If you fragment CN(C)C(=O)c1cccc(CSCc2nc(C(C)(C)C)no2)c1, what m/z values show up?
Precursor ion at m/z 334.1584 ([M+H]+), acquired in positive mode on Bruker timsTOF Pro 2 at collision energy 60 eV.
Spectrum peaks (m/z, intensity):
S [> 30 %]:
91.0546	119.0496
M [5–30 %]:
118.0418	90.0468	159.0559	104.0501	89.0388	121.0113
Collision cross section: 173.6
